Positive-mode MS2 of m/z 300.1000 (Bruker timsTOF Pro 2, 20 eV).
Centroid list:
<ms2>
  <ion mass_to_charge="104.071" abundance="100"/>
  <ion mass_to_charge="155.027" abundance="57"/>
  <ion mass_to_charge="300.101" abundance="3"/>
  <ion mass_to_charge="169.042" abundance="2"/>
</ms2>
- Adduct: [M+H]+
- Anyone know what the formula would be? C14H18ClNO4
- Which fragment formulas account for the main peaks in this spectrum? 155.027 C8H8ClO+, 104.071 C4H10NO2+
- Deduced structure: COc1ccc(CCC(=O)N(C)C(C)C(=O)O)cc1Cl
